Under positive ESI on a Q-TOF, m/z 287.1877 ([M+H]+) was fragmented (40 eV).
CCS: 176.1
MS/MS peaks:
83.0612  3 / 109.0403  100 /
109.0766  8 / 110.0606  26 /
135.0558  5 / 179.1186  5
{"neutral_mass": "286.1794", "precursor_ion": "C16H23N4O+", "fragments": "179.1186 C10H15N2O+, 135.0558 C7H7N2O+, 109.0766 C6H9N2+, 109.0403 C5H5N2O+, 83.0612 C4H7N2+", "formula": "C16H22N4O", "rdbe": "8", "groups": "amide, pyridine, pyrazole", "smiles": "CCC(CC)n1nc(C(=O)Nc2ccnc(C)c2)cc1C", "name": "5-methyl-N-(2-methylpyridin-4-yl)-1-(pentan-3-yl)-1H-pyrazole-3-carboxamide"}
